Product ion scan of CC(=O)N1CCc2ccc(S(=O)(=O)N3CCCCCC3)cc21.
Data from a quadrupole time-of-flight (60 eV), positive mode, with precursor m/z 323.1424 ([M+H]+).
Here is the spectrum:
(70.0655, 14) "C4H8N+"
(84.0810, 2) "C5H10N+"
(91.0547, 24) "C7H7+"
(98.0973, 16) "C6H12N+"
(117.0580, 29) "C8H7N+"
(118.0657, 100) "C8H8N+"
(160.0765, 4) "C10H10NO+"
Collision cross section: 172.6
